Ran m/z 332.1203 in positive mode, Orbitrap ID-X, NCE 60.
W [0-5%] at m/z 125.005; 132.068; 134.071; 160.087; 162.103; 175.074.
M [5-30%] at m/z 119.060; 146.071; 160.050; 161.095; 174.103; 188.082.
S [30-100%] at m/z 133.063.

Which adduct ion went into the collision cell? [M+H]+. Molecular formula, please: C17H15F2N3O2. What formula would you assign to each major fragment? 188.082 C10H10N3O+, 161.095 C9H11N3+, 133.063 C7H7N3+. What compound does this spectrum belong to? 2-(2,4-difluorophenoxy)-N-(1-ethyl-1H-benzimidazol-2-yl)acetamide. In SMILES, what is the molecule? O(CC(=O)Nc1nc2ccccc2n1CC)c1ccc(F)cc1F.
